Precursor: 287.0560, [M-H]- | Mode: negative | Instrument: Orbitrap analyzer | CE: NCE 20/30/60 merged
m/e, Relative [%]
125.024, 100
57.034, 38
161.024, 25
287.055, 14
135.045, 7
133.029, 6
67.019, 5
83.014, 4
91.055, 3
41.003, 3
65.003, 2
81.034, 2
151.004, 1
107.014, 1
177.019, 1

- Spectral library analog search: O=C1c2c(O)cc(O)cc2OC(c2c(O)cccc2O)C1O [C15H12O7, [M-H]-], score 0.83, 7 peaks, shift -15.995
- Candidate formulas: C15H12O6 (-0.4 ppm), C10H13ClN4O4 (+2.6 ppm), C10H12F4O5 (+4.1 ppm); 30 CHNOPSFCl formulas within 5 ppm
- Assigned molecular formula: C15H12O6
- Assigned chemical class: Phenylpropanoids and polyketides > Flavonoids > Flavans
- In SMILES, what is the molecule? O=C1CC(c2c(O)cccc2O)Oc2cc(O)cc(O)c21
- Name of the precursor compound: 4H-1-Benzopyran-4-one, 2-(2,6-dihydroxyphenyl)-2,3-dihydro-5,7-dihydroxy-, (2S)-
- Common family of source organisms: Lamiaceae
